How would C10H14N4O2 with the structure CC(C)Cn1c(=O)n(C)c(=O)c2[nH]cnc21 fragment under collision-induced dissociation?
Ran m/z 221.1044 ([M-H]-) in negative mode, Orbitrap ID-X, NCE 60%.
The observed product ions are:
|| mz || Int. || annotation ||
|| 79.0173 || 12 ||  ||
|| 107.0123 || 20 ||  ||
|| 108.0201 || 19 ||  ||
|| 109.0279 || 30 ||  ||
|| 135.0074 || 69 || C5HN3O2- ||
|| 135.0311 || 55 || C5H3N4O- ||
|| 136.0390 || 12 || C5H4N4O- ||
|| 164.0340 || 100 || C6H4N4O2- ||
